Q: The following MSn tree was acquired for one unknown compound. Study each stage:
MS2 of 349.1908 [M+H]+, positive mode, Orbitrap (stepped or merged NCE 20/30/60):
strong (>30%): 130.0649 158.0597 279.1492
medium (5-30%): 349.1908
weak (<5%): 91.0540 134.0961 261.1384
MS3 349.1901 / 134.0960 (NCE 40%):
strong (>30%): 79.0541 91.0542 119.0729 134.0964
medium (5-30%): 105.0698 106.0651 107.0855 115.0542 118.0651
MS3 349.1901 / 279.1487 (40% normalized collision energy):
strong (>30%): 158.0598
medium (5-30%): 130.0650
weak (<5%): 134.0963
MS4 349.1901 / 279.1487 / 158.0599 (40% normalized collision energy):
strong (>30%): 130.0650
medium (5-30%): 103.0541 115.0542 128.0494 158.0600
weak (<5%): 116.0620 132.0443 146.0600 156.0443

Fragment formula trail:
C22H25N2O2+, minus C13H13NO2 gives C9H12N+
C22H25N2O2+, minus C4H6O gives C18H19N2O+, minus C8H11N gives C10H8NO+
formula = C22H24N2O2
smiles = CCCC(=O)N(Cc1cc2ccccc2[nH]c1=O)c1ccc(C)c(C)c1
